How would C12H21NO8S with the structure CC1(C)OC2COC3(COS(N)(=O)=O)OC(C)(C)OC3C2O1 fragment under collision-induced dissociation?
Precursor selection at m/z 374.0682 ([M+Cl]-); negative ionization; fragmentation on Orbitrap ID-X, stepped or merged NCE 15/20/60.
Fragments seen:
77.9654/100 "NO2S-"
95.9761/11 "H2NO3S-"
113.9414/7
338.0901/68 "C12H20NO8S-"
